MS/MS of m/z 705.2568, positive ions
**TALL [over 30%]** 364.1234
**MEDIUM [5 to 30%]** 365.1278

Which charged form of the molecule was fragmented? [2M+Na]+
Which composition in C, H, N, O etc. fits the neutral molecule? C19H17F2N3O
Instrument: Bruker timsTOF Pro 2
CE: stepped 20/40/60 eV
CCS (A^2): 262.9
